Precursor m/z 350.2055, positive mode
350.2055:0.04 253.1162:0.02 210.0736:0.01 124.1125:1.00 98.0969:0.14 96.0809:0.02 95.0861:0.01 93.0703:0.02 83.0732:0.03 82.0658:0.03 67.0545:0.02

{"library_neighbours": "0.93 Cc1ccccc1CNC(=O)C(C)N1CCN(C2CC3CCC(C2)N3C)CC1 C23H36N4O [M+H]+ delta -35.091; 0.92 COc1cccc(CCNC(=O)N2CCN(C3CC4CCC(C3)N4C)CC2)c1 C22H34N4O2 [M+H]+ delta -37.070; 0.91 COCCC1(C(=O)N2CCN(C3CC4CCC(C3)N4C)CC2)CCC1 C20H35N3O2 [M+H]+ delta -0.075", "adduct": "[M+H]+", "formula": "C16H26F3N3O2", "smiles": "CN1C2CCC1CC(N1CCN(C(=O)COCC(F)(F)F)CC1)C2", "instrument": "Bruker timsTOF Pro 2", "collision_energy": "40 eV", "ccs": "170.0"}
